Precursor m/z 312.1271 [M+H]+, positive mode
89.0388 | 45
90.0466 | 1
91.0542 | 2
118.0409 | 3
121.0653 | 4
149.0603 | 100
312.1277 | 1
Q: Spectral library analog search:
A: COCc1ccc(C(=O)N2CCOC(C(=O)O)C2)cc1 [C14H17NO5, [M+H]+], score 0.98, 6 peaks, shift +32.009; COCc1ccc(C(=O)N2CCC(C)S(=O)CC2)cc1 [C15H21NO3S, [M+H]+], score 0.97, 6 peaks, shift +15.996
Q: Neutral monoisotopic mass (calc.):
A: 311.1191
Q: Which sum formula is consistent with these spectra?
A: C15H21NO4S
Q: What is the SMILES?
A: COCc1ccc(C(=O)N2CCS(=O)(=O)CCC2C)cc1
Q: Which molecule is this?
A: 4-[4-(methoxymethyl)benzoyl]-5-methyl-1lambda6,4-thiazepane-1,1-dione
Q: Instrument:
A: Bruker timsTOF Pro 2
Q: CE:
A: 20/40/60 eV combined
Q: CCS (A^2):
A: 172.5
